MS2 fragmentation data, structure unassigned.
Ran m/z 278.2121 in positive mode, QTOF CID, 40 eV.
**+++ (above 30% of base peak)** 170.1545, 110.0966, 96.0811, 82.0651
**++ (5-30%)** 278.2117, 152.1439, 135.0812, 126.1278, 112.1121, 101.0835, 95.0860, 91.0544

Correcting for [M+H]+, the parent compound comes out at 278.2121 - 1.0073 = 277.2048 Da.
Neutral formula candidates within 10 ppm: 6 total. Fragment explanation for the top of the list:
C10H27N7S -0.1 ppm, 59%
C14H28FNO3 -1.8 ppm, 44%
C17H27NO2 +2.3 ppm, 100%
C10H24FN7O +7.9 ppm, 88%
C14H31NO2S -9.8 ppm, 38%
Preferred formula C17H27NO2 -- +2.3 ppm, RDBE 5, strongest fragment support.
Proposed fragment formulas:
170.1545 C10H20NO+, loss of C7H8O
135.0812 C9H11O+, loss of C8H17NO
112.1121 C7H14N+, loss of C10H14O2
110.0966 C7H12N+, loss of C10H16O2
101.0835 C5H11NO+, loss of C12H17O
96.0811 C6H10N+, loss of C11H18O2
95.0860 C7H11+, loss of C10H17NO2
91.0544 C7H7+, loss of C10H21NO2
82.0651 C5H8N+, loss of C12H20O2
Assign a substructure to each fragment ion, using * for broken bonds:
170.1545 *CCN1CCC(CO)(CCC)C1
135.0812 *CCOc1cccc(C)c1
112.1121 *N1CCC(*)(CCC)C1
110.0966 *N1CCC(*)(CCC)C1
Top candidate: {1-[2-(3-methylphenoxy)ethyl]-3-propylpyrrolidin-3-yl}methanol, C17H27NO2, SMILES N1(CCOc2cccc(C)c2)CCC(CO)(CCC)C1
